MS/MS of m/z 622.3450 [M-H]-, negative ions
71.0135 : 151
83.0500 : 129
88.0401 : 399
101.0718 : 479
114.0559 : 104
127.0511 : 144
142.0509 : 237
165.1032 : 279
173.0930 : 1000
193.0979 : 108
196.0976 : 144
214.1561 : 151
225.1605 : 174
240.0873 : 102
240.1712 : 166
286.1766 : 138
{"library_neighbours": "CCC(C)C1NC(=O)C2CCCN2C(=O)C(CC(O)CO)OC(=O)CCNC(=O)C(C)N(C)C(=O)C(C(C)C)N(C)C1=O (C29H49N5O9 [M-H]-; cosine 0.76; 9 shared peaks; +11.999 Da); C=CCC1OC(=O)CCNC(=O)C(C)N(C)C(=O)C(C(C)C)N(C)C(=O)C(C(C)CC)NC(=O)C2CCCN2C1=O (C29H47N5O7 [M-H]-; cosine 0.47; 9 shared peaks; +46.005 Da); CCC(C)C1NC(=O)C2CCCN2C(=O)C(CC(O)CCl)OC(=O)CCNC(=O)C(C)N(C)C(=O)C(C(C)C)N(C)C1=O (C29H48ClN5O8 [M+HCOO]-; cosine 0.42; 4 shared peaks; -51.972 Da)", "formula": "C30H49N5O9", "fragments": "71.0135 C3H3O2-", "class": "Depsipeptides", "smiles": "CCC(C)C1NC(=O)C2CCCN2C(=O)C(CC(C)C(=O)O)OC(=O)CCNC(=O)C(C)N(C)C(=O)C(C(C)C)N(C)C1=O", "name": "Destruxin D", "main_genus": "Metarhizium", "instrument": "Orbitrap ID-X", "collision_energy": "NCE 45%"}
